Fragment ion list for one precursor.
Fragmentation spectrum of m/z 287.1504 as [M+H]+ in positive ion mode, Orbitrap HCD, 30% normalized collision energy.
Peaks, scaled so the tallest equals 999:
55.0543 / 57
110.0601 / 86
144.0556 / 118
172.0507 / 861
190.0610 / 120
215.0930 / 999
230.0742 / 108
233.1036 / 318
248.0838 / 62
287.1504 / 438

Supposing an [M+H]+ ion, M works out to 287.1504 - 1.0073 = 286.1431 Da.
Entry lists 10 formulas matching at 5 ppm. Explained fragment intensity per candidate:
C7H20ClFN8O -0.5 ppm, 86%
C15H18N4O2 +0.5 ppm, 94%
C15H26OS2 +2.2 ppm, 50%
C10H19ClN8 +3.5 ppm, 86%
The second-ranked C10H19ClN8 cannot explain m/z 110.0601, whereas C15H18N4O2 assigns it as C6H8NO+.
Final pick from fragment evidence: C15H18N4O2, at +0.5 ppm, RDBE 9.
Product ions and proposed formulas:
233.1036 C11H13N4O2+, loss of C4H6
215.0930 C11H11N4O+, loss of C4H8O
172.0507 C9H6N3O+, loss of C6H13NO
144.0556 C8H6N3+, loss of C7H13NO2
110.0601 C6H8NO+, loss of C9H11N3O
Everything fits CC1CCOCCN1C(=O)c1ccnc(-n2cccn2)c1, a C15H18N4O2 molecule.
